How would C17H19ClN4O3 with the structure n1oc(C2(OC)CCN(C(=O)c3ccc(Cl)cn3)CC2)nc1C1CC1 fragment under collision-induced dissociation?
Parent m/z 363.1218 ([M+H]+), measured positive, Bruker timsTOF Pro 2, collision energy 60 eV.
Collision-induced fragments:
76.019=8.8
97.065=4.2
111.995=100.0
130.006=3.5
139.990=7.4
CCS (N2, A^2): 183.3
